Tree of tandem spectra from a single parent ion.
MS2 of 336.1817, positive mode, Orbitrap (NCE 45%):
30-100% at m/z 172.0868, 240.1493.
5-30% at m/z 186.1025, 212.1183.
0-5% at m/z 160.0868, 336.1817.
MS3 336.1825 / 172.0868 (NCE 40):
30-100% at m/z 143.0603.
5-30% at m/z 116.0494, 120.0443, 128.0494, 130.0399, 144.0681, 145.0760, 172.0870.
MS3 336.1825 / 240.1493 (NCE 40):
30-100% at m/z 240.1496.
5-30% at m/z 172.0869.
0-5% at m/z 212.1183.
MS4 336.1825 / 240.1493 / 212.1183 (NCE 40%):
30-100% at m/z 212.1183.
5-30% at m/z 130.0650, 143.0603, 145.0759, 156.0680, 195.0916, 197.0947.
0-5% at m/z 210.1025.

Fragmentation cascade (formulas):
C19H22N5O+, minus C9H12N2O gives C10H10N3+
C19H22N5O+, minus C4H4N2O gives C15H18N3+, minus C2H4 gives C13H14N3+
By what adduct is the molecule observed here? [M+H]+
Best-fit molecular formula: C19H21N5O
Identity: 1-methyl-4-{4-[(pyrazin-2-yloxy)methyl]piperidin-1-yl}phthalazine
SMILES: Cc1nnc(N2CCC(COc3cnccn3)CC2)c2ccccc12
